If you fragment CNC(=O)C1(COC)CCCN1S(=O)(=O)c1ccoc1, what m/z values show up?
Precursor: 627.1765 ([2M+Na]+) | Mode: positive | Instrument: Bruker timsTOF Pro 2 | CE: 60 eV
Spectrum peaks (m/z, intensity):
# dominant
325.0830 [C12H18N2NaO5S+]
# intermediate
199.0638	142.0661	132.0435
CCS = 233.9
